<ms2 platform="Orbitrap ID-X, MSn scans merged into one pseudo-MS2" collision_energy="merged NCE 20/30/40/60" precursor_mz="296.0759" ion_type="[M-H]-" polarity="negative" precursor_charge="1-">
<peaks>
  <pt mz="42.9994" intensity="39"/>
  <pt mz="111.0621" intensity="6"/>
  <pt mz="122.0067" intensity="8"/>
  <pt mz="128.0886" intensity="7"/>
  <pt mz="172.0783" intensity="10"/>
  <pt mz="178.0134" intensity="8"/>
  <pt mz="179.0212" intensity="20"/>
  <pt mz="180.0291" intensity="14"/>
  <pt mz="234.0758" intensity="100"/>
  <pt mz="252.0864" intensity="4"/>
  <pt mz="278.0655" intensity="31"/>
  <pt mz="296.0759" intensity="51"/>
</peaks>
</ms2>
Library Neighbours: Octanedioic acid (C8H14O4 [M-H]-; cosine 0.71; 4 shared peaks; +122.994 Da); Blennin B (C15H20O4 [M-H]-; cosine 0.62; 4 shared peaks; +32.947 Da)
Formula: C12H16BNO5S
Fragments: 278.0655 C12H13BNO4S-; 234.0758 C11H13BNO2S-; 180.0291 C7H7BNO2S-; 179.0212 C7H6BNO2S-; 178.0134 C7H5BNO2S-; 172.0783 C6H11BNO4-; 122.0067 C6H4NS-; 42.9994 BO2-
Groups: carboxylic acid, amide, thiophene
Name: Vaborbactam
Smiles: O=C(O)CC1CCC(NC(=O)Cc2cccs2)B(O)O1
